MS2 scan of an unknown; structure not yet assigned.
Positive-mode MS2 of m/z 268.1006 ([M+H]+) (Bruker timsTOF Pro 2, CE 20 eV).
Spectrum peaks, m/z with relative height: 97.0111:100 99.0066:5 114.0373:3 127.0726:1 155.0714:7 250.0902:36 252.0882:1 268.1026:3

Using [M+H]+, the arithmetic 268.1006 - 1.0073 gives 267.0933 Da for M.
Of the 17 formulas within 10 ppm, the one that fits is C13H17NO3S (+1.5 ppm, RDBE 6).
Assigned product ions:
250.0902 C13H16NO2S+, loss of water (H2O)
155.0714 C8H11O3+, loss of C5H7NS
97.0111 C5H5S+, loss of C8H13NO3
Parts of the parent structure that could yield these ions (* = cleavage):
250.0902 *C(=O)C1CCCC(C(=O)NCc2ccsc2)C1
155.0714 *C(=O)C1CCCC(C(=O)O)C1
97.0111 *Cc1ccsc1
Solution: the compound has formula C13H17NO3S and SMILES O=C(O)C1CCCC(C(=O)NCc2ccsc2)C1.
